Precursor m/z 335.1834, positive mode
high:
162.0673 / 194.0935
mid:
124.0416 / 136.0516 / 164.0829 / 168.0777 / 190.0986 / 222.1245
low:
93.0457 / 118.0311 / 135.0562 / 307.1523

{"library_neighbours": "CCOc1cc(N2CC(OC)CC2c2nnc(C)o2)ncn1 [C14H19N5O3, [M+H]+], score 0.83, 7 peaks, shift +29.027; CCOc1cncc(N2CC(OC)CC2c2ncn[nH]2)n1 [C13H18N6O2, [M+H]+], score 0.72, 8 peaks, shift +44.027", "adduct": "[M+H]+", "formula": "C15H22N6O3", "precursor_ion": "C15H23N6O3+", "rdbe": "8", "groups": "methoxy; pyrrolidine; pyrimidine", "smiles": "CCOc1cc(N2CC(OC)CC2c2n[nH]c(=O)n2CC)ncn1", "instrument": "Bruker timsTOF Pro 2", "collision_energy": "40 eV", "ccs": "181.4"}
